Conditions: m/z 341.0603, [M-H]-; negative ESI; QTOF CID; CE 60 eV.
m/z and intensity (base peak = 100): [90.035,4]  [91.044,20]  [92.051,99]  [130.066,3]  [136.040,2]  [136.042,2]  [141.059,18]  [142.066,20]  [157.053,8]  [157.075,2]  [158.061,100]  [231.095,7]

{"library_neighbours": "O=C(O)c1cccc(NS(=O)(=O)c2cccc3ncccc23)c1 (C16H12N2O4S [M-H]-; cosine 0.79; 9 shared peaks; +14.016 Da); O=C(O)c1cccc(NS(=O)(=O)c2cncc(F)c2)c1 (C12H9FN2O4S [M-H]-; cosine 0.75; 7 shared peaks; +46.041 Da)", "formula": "C17H14N2O4S", "precursor_ion": "C17H13N2O4S-", "fragments": "142.066 C10H8N-, 92.051 C6H6N-, 91.044 C6H5N-, 90.035 C6H4N-", "groups": "carboxylic acid, aniline nitrogen, sulfonamide, benzene ring, pyridine", "smiles": "Cc1cc(S(=O)(=O)Nc2cccc(C(=O)O)c2)c2ncccc2c1", "name": "3-(6-methylquinoline-8-sulfonamido)benzoic acid"}
